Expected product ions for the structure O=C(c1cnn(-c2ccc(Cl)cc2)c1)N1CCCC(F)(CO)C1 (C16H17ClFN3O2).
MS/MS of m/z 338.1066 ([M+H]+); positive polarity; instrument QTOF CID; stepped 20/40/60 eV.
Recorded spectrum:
ProductMz	338.1071	318.1014	205.0170	179.0025	178.0080	177.0221	150.0112	142.0531	138.0112	111.0002
height	19	13	100	2	4	3	8	5	4	4
assignment	C16H18ClFN3O2+	C16H17ClN3O2+	-	-	-	-	-	-	-	C6H4Cl+
